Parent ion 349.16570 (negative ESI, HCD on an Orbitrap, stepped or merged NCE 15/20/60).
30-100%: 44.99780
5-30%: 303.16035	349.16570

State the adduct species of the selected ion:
[M+HCOO]-
Formulas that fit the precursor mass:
C18H24O4 (+0.1 ppm), C16H26F2OS (+0.8 ppm), C12H25N4O3P (+3.5 ppm), C13H24F4O3 (+4.4 ppm); 12 CHNOPSFCl formulas within 5 ppm
Formula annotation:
C18H24O4
Report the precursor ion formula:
C19H25O6-
Identify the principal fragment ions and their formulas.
303.16035 C18H23O4-
Structure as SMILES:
CC12CCC3c4ccc(O)cc4CCC3C1C(O)C(O)C2O
Title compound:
Estetrol
